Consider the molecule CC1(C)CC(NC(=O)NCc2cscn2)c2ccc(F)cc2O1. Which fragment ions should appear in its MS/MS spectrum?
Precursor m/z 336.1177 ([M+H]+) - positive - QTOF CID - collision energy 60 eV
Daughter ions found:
m 5–30 %: m/z 151.056 [C9H8FO+] 164.063 179.087 [C11H12FO+] 123.061 [C8H8F+] 149.040 [C9H6FO+]
s > 30 %: m/z 125.040 [C7H6FO+] 98.006 [C4H4NS+] 109.045 [C7H6F+]
